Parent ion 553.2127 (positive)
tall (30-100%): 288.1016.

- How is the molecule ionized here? [2M+Na]+
- Molecular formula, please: C14H16FNO3
- Rings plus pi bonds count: 7
- Instrument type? Bruker timsTOF Pro 2
- Energy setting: 20 eV
- CCS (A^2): 265.7
